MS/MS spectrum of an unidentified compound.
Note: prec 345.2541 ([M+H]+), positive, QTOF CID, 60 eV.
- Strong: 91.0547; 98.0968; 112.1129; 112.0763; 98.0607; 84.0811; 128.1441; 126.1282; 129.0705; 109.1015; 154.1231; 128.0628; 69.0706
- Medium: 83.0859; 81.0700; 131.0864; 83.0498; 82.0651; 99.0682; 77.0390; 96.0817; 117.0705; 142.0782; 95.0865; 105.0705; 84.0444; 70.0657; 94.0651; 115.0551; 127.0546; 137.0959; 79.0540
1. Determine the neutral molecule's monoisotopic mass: 344.2464
2. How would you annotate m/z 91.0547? C7H7+
3. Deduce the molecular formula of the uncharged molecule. C21H32N2O2
4. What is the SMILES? C1COCCC1(CNC(=O)N1CCC(CC(C)C)C1)c1ccccc1
